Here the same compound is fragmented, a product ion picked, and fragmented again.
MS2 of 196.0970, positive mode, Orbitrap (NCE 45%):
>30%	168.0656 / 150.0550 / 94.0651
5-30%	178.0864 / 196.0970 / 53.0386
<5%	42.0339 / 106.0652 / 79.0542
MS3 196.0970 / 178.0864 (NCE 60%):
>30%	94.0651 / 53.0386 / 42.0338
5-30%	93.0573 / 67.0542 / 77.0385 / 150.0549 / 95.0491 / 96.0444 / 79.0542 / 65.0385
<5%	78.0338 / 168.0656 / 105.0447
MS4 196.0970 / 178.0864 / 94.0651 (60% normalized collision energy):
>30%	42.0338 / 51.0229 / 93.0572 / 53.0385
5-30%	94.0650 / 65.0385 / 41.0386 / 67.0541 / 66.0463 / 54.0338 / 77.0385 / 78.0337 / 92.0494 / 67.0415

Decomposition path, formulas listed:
C10H14NO3+, minus H2O gives C10H12NO2+, minus C4H4O2 gives C6H8N+
adduct: [M+H]+
formula: C10H13NO3
smiles: n1(CC)c(C)cc(C)c(C(=O)O)c1=O
